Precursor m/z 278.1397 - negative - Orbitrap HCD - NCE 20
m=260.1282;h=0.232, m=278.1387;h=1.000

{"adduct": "[M-H]-", "formula": "C15H21NO4", "neutral_losses": "H2O (water) to 260.1282", "smiles": "O=C(O)CCCCCCCNC(=O)c1ccccc1O", "name": "Salcaprozic acid"}
